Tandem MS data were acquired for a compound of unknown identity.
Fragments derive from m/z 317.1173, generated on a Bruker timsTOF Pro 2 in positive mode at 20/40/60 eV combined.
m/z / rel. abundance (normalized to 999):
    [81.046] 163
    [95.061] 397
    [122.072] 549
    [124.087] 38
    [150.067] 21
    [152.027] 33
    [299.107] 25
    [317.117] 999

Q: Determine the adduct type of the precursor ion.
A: [M+H]+
Q: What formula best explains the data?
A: C16H17ClN4O
Q: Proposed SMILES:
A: C1(C)Cc2cc(Cl)ccc2N1C(=O)c1cc(C)nc(NC)n1
